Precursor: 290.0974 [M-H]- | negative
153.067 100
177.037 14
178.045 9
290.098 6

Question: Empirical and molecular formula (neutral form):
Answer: C14H17N3O2S
Question: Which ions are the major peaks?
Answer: 178.045 C8H8N3S-
Question: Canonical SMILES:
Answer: Cn1cccc1-c1csc(NC(=O)C2CCOCC2)n1
Question: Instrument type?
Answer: Bruker timsTOF Pro 2
Question: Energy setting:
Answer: 40 eV
Question: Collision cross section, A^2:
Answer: 173.4
